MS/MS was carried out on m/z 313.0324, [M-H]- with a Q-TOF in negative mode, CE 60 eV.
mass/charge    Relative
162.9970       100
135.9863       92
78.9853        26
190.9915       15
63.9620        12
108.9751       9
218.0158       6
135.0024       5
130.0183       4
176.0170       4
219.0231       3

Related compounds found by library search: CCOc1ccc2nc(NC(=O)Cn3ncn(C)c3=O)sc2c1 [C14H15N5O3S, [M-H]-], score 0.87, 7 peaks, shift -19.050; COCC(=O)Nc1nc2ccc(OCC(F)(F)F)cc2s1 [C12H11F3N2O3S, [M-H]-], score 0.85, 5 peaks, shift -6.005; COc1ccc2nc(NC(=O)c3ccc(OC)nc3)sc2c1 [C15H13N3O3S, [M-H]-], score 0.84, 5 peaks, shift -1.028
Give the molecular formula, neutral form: C12H14N2O4S2
What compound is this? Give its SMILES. COc1ccc2nc(NC(=O)CCS(C)(=O)=O)sc2c1
